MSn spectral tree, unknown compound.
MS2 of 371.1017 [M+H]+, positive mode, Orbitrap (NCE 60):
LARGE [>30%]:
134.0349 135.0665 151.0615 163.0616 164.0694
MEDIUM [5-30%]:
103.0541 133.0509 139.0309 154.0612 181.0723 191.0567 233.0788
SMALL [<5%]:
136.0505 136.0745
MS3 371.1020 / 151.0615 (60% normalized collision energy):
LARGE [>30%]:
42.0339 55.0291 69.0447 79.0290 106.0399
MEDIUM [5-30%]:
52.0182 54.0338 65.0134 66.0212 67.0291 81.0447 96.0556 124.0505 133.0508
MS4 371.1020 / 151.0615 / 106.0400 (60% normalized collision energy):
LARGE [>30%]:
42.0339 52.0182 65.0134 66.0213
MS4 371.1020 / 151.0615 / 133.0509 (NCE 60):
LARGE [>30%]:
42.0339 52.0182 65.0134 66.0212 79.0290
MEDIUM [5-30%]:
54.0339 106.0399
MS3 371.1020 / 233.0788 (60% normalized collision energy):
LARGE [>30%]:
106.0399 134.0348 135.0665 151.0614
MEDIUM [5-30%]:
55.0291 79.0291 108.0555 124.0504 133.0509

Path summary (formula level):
C17H16ClN6O2+, minus C11H9ClN2O gives C6H7N4O+, minus CH3NO gives C5H4N3+
C17H16ClN6O2+, minus C11H9ClN2O gives C6H7N4O+, minus H2O gives C6H5N4+
C17H16ClN6O2+, minus C8H7Cl gives C9H9N6O2+
Question: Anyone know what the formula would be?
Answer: C17H15ClN6O2
Question: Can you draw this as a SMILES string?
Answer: Cn1cnc2ncn(Cc3nc(CCc4ccc(Cl)cc4)no3)c(=O)c21
